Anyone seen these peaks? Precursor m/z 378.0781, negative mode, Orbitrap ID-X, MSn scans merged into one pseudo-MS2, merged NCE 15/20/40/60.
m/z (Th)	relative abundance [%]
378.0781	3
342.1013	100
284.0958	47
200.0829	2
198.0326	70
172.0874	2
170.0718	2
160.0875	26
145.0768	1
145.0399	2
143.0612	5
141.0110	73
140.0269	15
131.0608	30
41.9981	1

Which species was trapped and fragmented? [M+Cl]-
Determine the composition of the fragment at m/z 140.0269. C7H7ClN-
Which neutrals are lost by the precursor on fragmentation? ClH (hydrogen chloride) to 342.1013
Candidate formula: C18H18ClN3O2
Double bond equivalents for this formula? 11
Compound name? N-[2-(1H-benzimidazol-2-yl)ethyl]-2-(4-chloro-2-methylphenoxy)acetamide
What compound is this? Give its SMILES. Cc1cc(Cl)ccc1OCC(=O)NCCc1nc2ccccc2[nH]1
